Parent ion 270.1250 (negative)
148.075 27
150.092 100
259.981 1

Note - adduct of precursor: [M-H]-
Possible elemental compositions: C7H19ClFN7O (-0.3 ppm), C15H17N3O2 (+0.7 ppm), C12H21ClF3N (+3.0 ppm); 20 CHNOPSFCl formulas within 10 ppm
What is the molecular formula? C15H17N3O2
Structure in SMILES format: O=C(Nc1cccnc1)N1CCCCC1c1ccco1
Compound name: 2-(furan-2-yl)-N-(pyridin-3-yl)piperidine-1-carboxamide
MS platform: Bruker timsTOF Pro 2
Collision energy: 20/40/60 eV combined
